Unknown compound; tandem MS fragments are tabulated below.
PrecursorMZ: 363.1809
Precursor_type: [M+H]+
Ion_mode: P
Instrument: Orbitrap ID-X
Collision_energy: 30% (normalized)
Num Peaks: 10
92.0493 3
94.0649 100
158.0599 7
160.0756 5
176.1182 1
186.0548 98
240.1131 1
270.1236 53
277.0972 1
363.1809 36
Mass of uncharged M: 362.1743
Annotation, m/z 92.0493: C6H6N+
How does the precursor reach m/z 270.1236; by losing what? C6H7N
Predicted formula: C21H22N4O2
Total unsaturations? 13
SMILES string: C1CN(C(=O)c2ccnc3ccc(OC)cc23)CCN1Cc1cccnc1
